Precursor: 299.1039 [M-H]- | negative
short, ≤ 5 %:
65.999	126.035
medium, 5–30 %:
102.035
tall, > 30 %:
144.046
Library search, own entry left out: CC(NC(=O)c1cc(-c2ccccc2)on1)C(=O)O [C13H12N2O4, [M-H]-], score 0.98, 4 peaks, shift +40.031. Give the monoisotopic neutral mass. 300.1110. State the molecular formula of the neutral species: C16H16N2O4. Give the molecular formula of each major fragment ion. 144.046 C9H6NO-; 126.035 C9H4N-. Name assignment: 1-(5-phenyl-1,2-oxazole-3-carbonyl)piperidine-2-carboxylic acid. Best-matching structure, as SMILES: O=C(O)C1CCCCN1C(=O)c1cc(-c2ccccc2)on1. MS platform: Bruker timsTOF Pro 2. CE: 40 eV. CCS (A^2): 175.3.
